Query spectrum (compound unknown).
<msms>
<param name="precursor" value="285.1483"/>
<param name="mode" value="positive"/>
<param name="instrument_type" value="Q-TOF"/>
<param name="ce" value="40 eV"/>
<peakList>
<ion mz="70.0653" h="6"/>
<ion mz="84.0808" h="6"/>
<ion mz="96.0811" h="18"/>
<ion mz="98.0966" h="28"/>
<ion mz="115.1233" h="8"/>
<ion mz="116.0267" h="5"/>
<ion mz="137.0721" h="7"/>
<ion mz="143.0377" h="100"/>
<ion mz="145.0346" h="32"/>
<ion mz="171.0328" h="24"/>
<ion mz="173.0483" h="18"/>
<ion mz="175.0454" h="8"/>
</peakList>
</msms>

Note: [M+H]+ assumed; M = 285.1483 - 1.0073 = 284.1410 Da.
Mass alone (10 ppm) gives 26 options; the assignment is C13H21ClN4O, error +2.2 ppm, RDBE 5.
Major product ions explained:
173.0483 C7H10ClN2O+, loss of C6H12N2
171.0328 C7H8ClN2O+, loss of C6H14N2
143.0377 C6H8ClN2+, loss of C7H14N2O
98.0966 C6H12N+, loss of C7H10ClN3O
96.0811 C6H10N+, loss of C7H12ClN3O
Correct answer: Cc1nn(CC(=O)NCC2CCN(C)C2)c(C)c1Cl with formula C13H21ClN4O
